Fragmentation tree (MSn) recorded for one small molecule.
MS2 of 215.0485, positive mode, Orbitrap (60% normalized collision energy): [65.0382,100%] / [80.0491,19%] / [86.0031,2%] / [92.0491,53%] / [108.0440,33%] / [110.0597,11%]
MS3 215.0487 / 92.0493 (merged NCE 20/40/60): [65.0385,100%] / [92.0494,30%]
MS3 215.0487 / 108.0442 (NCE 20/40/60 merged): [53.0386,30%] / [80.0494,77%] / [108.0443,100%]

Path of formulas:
C8H11N2O3S+, minus C2H5NO3S gives C6H6N+
So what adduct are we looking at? [M+H]+. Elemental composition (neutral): C8H10N2O3S. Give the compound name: sulfacetamide. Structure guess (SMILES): CC(=O)NS(=O)(=O)c1ccc(N)cc1.
